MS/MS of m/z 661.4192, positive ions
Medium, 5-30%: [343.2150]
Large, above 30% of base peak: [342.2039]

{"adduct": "[2M+Na]+", "formula": "C19H29NO3", "precursor_ion": "C38H58N2NaO6+", "groups": "amide; methoxy; benzene ring", "smiles": "COc1cccc(CC(C)(C)NC(=O)C(C)C2CCOCC2)c1", "name": "N-[1-(3-methoxyphenyl)-2-methylpropan-2-yl]-2-(oxan-4-yl)propanamide", "instrument": "Bruker timsTOF Pro 2", "collision_energy": "60 eV", "ccs": "248.0"}
